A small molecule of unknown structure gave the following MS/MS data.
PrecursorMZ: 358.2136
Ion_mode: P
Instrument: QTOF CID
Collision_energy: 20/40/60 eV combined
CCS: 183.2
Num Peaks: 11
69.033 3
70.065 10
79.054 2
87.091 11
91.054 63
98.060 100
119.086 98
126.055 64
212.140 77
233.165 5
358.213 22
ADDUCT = [M+H]+
PRECURSOR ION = C20H28N3O3+
FORMULA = C20H27N3O3
SMILES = CC(C)(C(=O)N1CCN(C(=O)CN2CCCC2=O)CC1)c1ccccc1
NAME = 1-{2-[4-(2-methyl-2-phenylpropanoyl)piperazin-1-yl]-2-oxoethyl}pyrrolidin-2-one
